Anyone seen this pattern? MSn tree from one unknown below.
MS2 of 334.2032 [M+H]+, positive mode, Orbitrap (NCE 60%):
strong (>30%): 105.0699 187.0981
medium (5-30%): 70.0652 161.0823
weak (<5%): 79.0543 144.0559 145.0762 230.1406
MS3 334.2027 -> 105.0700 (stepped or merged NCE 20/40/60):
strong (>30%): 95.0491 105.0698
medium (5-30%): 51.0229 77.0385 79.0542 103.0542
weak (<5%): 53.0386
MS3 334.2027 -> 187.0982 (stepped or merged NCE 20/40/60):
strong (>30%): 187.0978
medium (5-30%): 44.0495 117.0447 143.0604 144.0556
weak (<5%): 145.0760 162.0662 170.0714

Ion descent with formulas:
C20H24N5+ -(C12H15N5)-> C8H9+
C20H24N5+ -(C10H13N)-> C10H11N4+
FORMULA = C20H23N5
CLASS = Diazinanes / Piperazines
SMILES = c1cccc2nc(N3CCNCC3)nc(NC(C)c3ccccc3)c12
